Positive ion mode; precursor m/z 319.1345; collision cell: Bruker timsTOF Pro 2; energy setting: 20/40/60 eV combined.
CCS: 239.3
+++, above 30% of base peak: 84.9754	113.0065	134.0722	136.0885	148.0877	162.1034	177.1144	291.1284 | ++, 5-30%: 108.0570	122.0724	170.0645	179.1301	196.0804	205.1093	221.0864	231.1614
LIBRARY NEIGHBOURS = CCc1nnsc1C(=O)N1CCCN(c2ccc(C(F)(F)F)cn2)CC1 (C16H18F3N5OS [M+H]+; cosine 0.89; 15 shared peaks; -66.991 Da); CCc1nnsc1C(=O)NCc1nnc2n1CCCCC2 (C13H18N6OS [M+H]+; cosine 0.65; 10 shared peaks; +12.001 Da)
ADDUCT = [M+H]+
CANDIDATE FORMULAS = C13H22F4O2S (-1.4 ppm), C14H18N6OS (+3.0 ppm), C8H21Cl2FN8 (+6.9 ppm), C11H22N6OS2 (-7.6 ppm); 53 CHNOPSFCl formulas within 10 ppm
FORMULA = C14H18N6OS
FRAGMENTS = 162.1034 C9H12N3+, 148.0877 C8H10N3+, 136.0885 C7H10N3+
SMILES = CCc1nnsc1C(=O)N1CCCN(c2cccnn2)CC1
